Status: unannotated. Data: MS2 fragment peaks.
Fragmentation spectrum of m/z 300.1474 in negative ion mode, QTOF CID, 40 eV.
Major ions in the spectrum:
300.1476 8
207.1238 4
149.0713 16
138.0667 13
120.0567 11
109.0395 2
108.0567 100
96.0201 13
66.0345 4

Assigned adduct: [M-H]-. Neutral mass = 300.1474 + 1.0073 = 301.1547 Da.
formula_candidates=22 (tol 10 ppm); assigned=C15H19N5O2; error=+2.7 ppm; rdbe=9
Fragment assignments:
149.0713 C8H9N2O-, loss of C7H9N3O
138.0667 C6H8N3O-, loss of C9H10N2O
120.0567 C6H6N3-, loss of C9H12N2O2
108.0567 C5H6N3-, loss of C10H12N2O2
96.0201 C3H2N3O-, loss of C12H16N2O
66.0345 C4H4N-, loss of C11H14N4O2
Proposed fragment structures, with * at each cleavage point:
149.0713 *NC(=O)c1cccn1C1CC1
138.0667 *C1CCOC1c1ncn[nH]1
96.0201 *OC(*)c1ncn[nH]1
66.0345 *c1cccn1*
Result: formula C15H19N5O2, SMILES O=C(NCC1CCOC1c1ncn[nH]1)c1cccn1C1CC1
